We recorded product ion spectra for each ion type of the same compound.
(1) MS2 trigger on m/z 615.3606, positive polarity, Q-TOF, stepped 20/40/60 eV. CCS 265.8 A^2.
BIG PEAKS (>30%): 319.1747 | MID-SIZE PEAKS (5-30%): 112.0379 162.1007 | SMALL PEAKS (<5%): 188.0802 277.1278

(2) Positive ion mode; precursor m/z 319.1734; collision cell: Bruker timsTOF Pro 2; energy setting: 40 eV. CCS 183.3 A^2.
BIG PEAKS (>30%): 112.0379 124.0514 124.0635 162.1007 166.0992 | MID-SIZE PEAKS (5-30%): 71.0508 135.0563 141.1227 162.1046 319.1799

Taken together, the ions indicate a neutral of 296.1857 from 615.3606 as [2M+Na]+; 296.1842 from 319.1734 as [M+Na]+.
FORMULA: C14H24N4O3
FRAGMENTS: from the [2M+Na]+ precursor, 319.1747 C14H24N4NaO3+, 277.1278 C11H18N4NaO3+, 162.1007 C7H13N3Na+, 112.0379 C3H7NNaO2+
SMILES: Cc1cc(NC(=O)NCCC(=O)OC(C)C)nn1C(C)C
